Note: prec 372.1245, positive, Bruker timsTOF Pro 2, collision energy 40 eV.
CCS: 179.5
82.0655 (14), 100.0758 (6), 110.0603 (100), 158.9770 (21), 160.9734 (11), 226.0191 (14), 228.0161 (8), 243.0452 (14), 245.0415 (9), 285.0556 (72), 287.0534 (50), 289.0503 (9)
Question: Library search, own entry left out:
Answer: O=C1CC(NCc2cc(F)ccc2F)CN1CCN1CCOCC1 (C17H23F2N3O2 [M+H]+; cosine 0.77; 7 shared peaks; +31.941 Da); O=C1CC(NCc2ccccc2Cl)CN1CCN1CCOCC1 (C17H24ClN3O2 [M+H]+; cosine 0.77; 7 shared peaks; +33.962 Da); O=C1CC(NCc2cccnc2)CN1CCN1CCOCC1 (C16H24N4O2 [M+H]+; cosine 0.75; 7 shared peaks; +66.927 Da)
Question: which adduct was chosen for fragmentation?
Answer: [M+H]+
Question: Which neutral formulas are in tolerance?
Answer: C17H23Cl2N3O2 (+1.3 ppm), C12H22FN3O7S (+2.6 ppm), C15H19ClF5N3 (-4.2 ppm), C12H23ClFN5O3S (-5.9 ppm); 105 CHNOPSFCl formulas within 10 ppm
Question: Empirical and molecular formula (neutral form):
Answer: C17H23Cl2N3O2
Question: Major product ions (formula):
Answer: 285.0556 C13H15Cl2N2O+; 158.9770 C7H5Cl2+; 110.0603 C6H8NO+
Question: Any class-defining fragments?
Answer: 100.0758 = methylene-morpholinium
Question: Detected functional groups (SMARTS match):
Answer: lactam; secondary amine; tertiary amine; benzene ring; morpholine; aryl chloride
Question: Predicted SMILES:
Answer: O=C1CC(NCc2cccc(Cl)c2Cl)CN1CCN1CCOCC1
Question: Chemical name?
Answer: 4-{[(2,3-dichlorophenyl)methyl]amino}-1-[2-(morpholin-4-yl)ethyl]pyrrolidin-2-one
